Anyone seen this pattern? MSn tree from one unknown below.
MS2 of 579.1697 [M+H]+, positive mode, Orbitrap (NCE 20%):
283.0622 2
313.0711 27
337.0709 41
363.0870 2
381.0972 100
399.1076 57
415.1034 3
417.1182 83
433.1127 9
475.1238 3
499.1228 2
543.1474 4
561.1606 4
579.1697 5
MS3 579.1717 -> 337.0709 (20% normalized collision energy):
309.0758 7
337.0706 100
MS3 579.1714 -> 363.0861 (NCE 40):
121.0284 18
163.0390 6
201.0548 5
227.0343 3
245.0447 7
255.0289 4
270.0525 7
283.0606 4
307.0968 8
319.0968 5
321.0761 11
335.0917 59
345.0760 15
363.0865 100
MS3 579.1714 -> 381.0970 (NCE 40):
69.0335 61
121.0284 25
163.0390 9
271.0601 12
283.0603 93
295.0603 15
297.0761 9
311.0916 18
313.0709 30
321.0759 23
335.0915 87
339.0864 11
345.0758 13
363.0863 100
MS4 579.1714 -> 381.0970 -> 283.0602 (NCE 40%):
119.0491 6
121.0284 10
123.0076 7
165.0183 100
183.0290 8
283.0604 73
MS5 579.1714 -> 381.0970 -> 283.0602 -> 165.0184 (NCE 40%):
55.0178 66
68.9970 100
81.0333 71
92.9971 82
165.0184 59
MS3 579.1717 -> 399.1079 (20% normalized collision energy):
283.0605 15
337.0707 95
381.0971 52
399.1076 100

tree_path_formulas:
C27H31O14+ -(C8H18O8)-> C19H13O6+
C27H31O14+ -(C6H16O8)-> C21H15O6+
C27H31O14+ -(C6H14O7)-> C21H17O7+ -(C5H6O2)-> C16H11O5+
C27H31O14+ -(C6H12O6)-> C21H19O8+
Molecular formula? C27H30O14. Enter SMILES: CC1OC(Oc2cc(O)c3c(=O)cc(-c4ccc(O)cc4)oc3c2C2OC(CO)C(O)C(O)C2O)C(O)C(O)C1O.
